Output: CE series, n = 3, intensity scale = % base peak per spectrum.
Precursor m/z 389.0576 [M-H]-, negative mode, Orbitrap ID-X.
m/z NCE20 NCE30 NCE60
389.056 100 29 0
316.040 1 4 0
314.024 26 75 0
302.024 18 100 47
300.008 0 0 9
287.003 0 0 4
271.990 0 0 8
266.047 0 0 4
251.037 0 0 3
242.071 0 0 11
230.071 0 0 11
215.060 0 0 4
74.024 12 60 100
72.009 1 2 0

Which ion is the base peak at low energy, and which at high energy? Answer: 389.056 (C18H15Cl2N4O2-) and 74.024 (C2H4NO2-), respectively.
Fragments	314.024 C16H10Cl2N3-; 302.024 C15H10Cl2N3-; 74.024 C2H4NO2-
Formula	C18H16Cl2N4O2
Smiles	Nc1ccc(-c2cc(Cl)c(Cl)c3[nH]c4c(c23)CN(C(=O)CO)CC4)cn1
